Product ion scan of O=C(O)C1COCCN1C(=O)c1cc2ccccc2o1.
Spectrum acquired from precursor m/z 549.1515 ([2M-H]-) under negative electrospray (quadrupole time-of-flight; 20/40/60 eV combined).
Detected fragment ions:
abundant, >30%: 274.073 / 117.034
less abundant, 5-30%: 161.024
low abundance, <5%: 230.082
Collision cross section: 219.1
